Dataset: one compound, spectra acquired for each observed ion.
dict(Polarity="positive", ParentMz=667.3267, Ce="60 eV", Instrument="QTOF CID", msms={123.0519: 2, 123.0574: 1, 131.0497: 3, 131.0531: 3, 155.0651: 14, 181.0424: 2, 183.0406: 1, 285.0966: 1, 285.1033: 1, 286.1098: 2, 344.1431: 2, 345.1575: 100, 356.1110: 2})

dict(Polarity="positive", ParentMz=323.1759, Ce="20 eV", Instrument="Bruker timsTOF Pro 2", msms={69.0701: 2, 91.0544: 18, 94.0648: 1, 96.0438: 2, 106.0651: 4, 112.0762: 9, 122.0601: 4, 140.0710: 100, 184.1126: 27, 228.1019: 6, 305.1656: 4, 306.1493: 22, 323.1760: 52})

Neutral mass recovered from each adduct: 322.1687 from 667.3267 as [2M+Na]+; 322.1686 from 323.1759 as [M+H]+.
What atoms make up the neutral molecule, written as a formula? C20H22N2O2
Determine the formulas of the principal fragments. from the [M+H]+ precursor, 306.1493 C20H20NO2+; 184.1126 C13H14N+; 140.0710 C7H10NO2+; 112.0762 C6H10NO+; 91.0544 C7H7+
What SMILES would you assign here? CC1CC(C(=O)Nc2ccccc2Cc2ccccc2)CC(=O)N1
